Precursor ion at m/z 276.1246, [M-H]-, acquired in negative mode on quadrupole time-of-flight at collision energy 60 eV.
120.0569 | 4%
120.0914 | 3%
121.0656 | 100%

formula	C15H19NO4
precursor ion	C15H18NO4-
fragments	121.0656 C8H9O-, 120.0569 C8H8O-
groups	carboxylic acid; amide; benzene ring; pyrrolidine
smiles	Cc1cccc(C)c1OCC(=O)N1CCC(C(=O)O)C1
name	1-[2-(2,6-dimethylphenoxy)acetyl]pyrrolidine-3-carboxylic acid
